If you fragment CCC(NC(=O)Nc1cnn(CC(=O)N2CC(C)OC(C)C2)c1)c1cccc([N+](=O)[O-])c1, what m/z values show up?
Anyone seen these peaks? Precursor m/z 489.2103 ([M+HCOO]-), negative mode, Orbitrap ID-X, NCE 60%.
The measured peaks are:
44.998/23%
45.993/29% NO2-
59.013/23%
81.033/33% C3H3N3-
122.024/43% C6H4NO2-
122.035/28% C5H4N3O-
160.040/100% C9H6NO2-
176.022/23%
